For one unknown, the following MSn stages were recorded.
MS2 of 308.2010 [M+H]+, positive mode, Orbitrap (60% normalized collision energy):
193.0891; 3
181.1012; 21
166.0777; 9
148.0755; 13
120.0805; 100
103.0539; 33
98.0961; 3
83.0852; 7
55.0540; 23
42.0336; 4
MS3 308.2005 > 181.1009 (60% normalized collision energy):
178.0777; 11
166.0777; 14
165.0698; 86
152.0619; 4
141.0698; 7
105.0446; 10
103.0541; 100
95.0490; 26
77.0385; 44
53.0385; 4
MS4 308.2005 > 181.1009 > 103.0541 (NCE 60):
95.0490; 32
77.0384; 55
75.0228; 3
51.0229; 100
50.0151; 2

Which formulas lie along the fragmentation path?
C21H26NO+ -(C7H13NO)-> C14H13+ -(C6H6)-> C8H7+
- What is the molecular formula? C21H25NO
- Can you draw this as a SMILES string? c1ccccc1C(C)(C(=O)NC1CCCCC1)c1ccccc1
